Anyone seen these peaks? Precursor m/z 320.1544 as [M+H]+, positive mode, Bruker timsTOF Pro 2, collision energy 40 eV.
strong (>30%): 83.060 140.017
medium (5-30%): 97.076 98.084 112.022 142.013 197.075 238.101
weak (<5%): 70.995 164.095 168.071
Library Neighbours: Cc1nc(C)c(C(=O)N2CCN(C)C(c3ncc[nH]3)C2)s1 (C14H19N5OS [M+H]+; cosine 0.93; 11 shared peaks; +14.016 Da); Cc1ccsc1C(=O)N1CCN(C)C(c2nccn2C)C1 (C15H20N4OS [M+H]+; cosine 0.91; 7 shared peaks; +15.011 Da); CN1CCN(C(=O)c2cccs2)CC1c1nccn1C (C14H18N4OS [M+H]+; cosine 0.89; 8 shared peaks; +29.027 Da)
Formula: C15H21N5OS
Fragments: 238.101 C11H16N3OS+, 197.075 C9H13N2OS+, 140.017 C6H6NOS+, 112.022 C5H6NS+, 98.084 C5H10N2+, 97.076 C5H9N2+, 83.060 C4H7N2+
Rdbe: 8
Smiles: Cc1nc(C)c(C(=O)N2CCN(C)C(c3nccn3C)C2)s1
Name: 4-(2,4-dimethyl-1,3-thiazole-5-carbonyl)-1-methyl-2-(1-methyl-1H-imidazol-2-yl)piperazine
